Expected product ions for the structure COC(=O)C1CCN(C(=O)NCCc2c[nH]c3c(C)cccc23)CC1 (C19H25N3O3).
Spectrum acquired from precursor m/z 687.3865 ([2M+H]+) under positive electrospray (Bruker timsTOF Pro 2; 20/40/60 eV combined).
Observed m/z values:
> [344.1966, 100] C19H26N3O3+
> [144.1032, 70] C7H14NO2+
> [158.0971, 39] C11H12N+
> [142.0868, 26] C7H12NO2+
> [170.0825, 16] C8H12NO3+
> [201.1036, 13] C12H13N2O+
> [112.0755, 9] C6H10NO+
CCS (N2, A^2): 261.0
